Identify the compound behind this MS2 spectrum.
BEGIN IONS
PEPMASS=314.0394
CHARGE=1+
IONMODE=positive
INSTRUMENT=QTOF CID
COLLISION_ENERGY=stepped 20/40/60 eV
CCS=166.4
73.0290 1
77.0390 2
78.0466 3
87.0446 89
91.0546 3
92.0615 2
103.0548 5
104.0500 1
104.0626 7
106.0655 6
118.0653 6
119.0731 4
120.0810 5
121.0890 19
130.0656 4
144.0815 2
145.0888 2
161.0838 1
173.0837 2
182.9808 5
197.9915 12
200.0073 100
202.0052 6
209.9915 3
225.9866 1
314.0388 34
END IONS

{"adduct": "[M+H]+", "formula": "C13H16BrNO3", "smiles": "Cc1cc(NC(=O)C2COCCO2)cc(C)c1Br", "name": "N-(4-bromo-3,5-dimethylphenyl)-1,4-dioxane-2-carboxamide"}
